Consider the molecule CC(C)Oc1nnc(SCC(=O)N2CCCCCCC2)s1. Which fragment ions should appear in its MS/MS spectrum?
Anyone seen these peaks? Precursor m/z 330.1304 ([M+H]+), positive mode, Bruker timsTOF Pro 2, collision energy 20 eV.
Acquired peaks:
288.0838 (100, C11H18N3O2S2+), 174.9636 (46, C4H3N2O2S2+), 114.1281 (45, C7H16N+), 217.0104 (25, C7H9N2O2S2+), 330.1315 (23, C14H24N3O2S2+), 186.0947 (3, C9H16NOS+)
